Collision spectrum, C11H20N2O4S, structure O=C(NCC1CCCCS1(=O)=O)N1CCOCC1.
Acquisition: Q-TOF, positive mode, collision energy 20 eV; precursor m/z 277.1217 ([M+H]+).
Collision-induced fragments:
strong (>30%): 277.1225 [C11H21N2O4S+] 114.0557 [C5H8NO2+] 88.0767 [C4H10NO+]
medium (5-30%): 190.0542 [C7H12NO3S+]
weak (<5%): 70.0298 [C3H4NO+]
